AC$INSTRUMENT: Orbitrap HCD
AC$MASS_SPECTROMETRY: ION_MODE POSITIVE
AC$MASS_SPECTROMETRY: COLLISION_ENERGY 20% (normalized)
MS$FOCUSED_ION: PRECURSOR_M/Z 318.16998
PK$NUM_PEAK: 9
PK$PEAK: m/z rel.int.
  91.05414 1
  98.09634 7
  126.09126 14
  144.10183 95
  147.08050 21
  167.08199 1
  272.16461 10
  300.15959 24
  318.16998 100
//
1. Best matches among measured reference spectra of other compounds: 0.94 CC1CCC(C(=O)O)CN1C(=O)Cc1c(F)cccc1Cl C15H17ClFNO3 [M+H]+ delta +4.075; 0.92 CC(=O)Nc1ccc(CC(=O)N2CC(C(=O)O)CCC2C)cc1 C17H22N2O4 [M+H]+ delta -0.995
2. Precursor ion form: [M+H]+
3. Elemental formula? C18H23NO4
4. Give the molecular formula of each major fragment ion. 300.15959 C18H22NO3+, 147.08050 C10H11O+, 144.10183 C7H14NO2+
5. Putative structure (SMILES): CC1CC(C(=O)O)CN(C(=O)Cc2ccc3c(c2)CCCO3)C1
